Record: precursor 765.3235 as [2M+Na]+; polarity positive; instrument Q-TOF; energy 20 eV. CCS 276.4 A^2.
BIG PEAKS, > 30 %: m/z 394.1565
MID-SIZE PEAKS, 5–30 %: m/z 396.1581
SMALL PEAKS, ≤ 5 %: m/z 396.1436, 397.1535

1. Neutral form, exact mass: 371.1667
2. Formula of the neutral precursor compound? C20H25N3O2S
